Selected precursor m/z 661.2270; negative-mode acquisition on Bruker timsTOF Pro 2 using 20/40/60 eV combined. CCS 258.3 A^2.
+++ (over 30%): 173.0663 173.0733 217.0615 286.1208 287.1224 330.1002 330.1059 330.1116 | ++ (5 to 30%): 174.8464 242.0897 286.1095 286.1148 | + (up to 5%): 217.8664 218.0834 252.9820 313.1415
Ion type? [2M-H]-. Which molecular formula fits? C16H17N3O5. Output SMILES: Cc1cccc2c(=O)n(CC(=O)N3CCOCC3C(=O)O)cnc12.
